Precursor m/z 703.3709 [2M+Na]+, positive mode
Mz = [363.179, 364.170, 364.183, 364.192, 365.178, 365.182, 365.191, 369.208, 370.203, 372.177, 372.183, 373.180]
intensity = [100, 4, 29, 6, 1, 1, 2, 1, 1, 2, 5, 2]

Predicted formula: C19H24N4O2. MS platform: Bruker timsTOF Pro 2. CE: 20 eV. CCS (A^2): 261.6.
